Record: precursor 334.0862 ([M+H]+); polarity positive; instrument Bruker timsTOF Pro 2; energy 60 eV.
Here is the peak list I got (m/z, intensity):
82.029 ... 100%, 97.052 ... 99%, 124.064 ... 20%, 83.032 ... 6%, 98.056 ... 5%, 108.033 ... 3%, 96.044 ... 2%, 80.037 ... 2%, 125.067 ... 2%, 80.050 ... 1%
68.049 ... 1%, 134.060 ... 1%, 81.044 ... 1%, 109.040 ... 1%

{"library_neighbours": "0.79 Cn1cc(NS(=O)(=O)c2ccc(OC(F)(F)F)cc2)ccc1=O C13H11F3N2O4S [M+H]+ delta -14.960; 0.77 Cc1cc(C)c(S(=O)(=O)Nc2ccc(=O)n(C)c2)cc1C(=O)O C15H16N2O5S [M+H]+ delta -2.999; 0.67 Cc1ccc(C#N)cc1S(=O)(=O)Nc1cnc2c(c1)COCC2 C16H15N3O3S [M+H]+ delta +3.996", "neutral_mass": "333.0783", "formula": "C15H15N3O4S", "smiles": "COc1cncc(NS(=O)(=O)c2ccc3c(c2)CCC(=O)N3)c1"}
